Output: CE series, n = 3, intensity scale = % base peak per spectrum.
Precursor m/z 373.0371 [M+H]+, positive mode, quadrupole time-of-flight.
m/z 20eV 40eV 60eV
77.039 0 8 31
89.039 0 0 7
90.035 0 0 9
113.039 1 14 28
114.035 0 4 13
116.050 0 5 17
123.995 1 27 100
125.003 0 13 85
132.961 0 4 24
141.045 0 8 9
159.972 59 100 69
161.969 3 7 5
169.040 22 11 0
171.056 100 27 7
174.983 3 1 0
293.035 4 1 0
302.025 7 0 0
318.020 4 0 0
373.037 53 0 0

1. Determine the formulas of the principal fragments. 159.972 C6H4Cl2N+; 123.995 C6H3ClN+; 77.039 C6H5+
2. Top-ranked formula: C16H10Cl2N6O
3. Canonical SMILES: O=c1c2cnn(-c3ccccc3)c2nnn1Cc1ncc(Cl)cc1Cl
